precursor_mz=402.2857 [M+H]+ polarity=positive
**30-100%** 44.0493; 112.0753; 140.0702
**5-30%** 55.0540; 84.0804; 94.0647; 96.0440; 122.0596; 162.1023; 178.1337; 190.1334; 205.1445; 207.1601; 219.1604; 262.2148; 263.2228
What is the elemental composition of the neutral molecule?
C22H35N5O2
Annotate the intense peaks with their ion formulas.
140.0702 C7H10NO2+; 112.0753 C6H10NO+; 44.0493 C2H6N+
Elucidated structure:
Cc1cc(CN(CC(C)C)C(=O)C2CCN(C)C(=O)C2)nc(N2CCCCC2)n1
Instrument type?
Orbitrap ID-X
CE:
NCE 60%
